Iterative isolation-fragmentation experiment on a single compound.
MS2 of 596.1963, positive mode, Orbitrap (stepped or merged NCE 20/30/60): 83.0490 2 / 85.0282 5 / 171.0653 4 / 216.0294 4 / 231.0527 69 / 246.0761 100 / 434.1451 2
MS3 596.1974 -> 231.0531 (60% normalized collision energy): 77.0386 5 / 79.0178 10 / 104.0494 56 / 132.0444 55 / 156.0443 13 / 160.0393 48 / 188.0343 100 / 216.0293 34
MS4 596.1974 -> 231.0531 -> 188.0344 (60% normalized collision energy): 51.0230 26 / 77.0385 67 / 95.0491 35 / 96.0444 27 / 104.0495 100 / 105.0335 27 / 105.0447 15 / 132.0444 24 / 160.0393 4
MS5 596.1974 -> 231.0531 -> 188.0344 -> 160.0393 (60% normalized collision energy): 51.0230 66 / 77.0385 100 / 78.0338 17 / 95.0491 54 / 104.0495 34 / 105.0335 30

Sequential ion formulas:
C27H34NO14+ -(C15H25O10)-> C12H9NO4+ -(C2H3O)-> C10H6NO3+ -(CO)-> C9H6NO2+
ADDUCT	[M+H]+
FORMULA	C27H33NO14
CLASS	Carbohydrates and carbohydrate conjugates
SMILES	COc1c2ccoc2nc2c(OC)c(OC3OC(C)C(O)C(OC4OC(CO)C(O)C(O)C4O)C3OC(C)=O)ccc12
NAME	Haplosidine
REPORTED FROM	Haplophyllum acutifolium
